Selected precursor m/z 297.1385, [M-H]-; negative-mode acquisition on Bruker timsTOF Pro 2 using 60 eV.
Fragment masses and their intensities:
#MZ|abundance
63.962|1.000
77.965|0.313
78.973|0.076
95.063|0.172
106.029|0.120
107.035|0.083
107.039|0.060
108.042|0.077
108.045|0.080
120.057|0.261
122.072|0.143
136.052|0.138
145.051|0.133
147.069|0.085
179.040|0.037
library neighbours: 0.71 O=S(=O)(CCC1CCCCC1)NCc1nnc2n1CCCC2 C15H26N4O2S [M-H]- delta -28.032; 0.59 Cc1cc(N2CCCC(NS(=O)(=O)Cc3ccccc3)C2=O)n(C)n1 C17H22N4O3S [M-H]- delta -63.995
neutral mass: 298.1463
formula: C13H22N4O2S
fragments: 120.057 C6H6N3-; 77.965 NO2S-; 63.962 O2S-
smiles: n1nc2n(c1CNS(=O)(=O)CC1CCCC1)CCCC2
